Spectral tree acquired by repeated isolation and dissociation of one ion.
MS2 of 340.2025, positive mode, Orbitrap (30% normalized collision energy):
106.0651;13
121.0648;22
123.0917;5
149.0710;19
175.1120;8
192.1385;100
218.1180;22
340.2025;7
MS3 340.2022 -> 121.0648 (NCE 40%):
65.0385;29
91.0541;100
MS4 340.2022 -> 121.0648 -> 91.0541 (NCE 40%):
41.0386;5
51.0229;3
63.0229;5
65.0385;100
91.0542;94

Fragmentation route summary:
C20H26N3O2+ -(C12H17N3O)-> C8H9O+ -(CH2O)-> C7H7+
adduct	[M+H]+
formula	C20H25N3O2
smiles	COc1ccccc1CC1CCCN1C(=O)NCCc1cccnc1
